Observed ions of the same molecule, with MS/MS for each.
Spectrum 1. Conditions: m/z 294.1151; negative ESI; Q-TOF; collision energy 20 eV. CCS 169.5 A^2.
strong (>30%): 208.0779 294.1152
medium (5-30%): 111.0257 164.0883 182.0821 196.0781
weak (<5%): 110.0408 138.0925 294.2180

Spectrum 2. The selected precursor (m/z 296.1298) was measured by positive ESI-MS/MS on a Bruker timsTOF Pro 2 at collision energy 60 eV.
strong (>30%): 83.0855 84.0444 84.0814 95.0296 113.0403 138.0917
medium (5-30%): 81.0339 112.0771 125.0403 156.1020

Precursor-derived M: 295.1224 from 294.1151 as [M-H]-, 295.1225 from 296.1298 as [M+H]+.
- Candidate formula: C15H18FNO4
- MS2 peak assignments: from the [M+H]+ precursor, 138.0917 C8H12NO+; 113.0403 C6H6FO+; 95.0296 C6H4F+; 84.0814 C5H10N+; 84.0444 C4H6NO+
- Give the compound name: (1s,3s)-3-[2-(4-fluorophenoxy)-2-methylpropanamido]cyclobutane-1-carboxylic acid
- 2D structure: CC(C)(Oc1ccc(F)cc1)C(=O)NC1CC(C(=O)O)C1
